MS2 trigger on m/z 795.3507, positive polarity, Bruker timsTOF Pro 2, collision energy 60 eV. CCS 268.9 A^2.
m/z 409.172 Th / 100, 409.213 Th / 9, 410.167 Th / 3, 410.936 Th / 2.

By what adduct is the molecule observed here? [2M+Na]+. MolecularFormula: C22H24F2N2O2. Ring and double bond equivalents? 11.
